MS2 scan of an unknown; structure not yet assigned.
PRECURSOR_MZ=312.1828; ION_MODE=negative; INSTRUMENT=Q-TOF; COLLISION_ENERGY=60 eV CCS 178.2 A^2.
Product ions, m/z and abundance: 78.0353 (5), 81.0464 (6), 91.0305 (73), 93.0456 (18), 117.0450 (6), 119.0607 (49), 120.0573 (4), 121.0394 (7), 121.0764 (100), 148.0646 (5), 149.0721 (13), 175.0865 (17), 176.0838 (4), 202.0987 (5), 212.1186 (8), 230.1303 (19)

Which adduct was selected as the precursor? [M-H]-. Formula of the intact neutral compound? C17H23N5O. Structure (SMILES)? C1(c2ccnn2C)CCCCN1C(=O)c1[nH]nc2c1CCCC2.
